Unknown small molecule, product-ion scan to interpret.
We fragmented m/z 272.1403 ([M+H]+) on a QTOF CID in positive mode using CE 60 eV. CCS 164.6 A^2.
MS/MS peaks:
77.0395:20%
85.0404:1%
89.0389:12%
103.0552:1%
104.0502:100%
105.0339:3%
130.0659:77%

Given [M+H]+, one obtains M = 272.1403 - 1.0073 = 271.1330 Da.
Exam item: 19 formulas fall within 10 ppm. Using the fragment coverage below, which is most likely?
C12H18FN3O3 -0.7 ppm, 100%
C15H17N3O2 +3.5 ppm, 100%
C10H17F4N3O +8.3 ppm, 93%
C8H14FN9O +9.2 ppm, 100%
C10H15F2N7 -9.9 ppm, 99%
Fragment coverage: C15H17N3O2 equals C12H18FN3O3. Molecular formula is C15H17N3O2 (+3.5 ppm, RDBE 9).
Major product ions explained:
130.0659 C9H8N+, loss of C6H10N2O2
77.0395 C6H5+, loss of C9H13N3O2; phenyl
Annotated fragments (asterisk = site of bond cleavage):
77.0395 *c1ccccc1
Confirmed: Cc1nc(-c2ccccc2)oc1C(=O)N1CCC(N)C1 (C15H17N3O2).
Stereo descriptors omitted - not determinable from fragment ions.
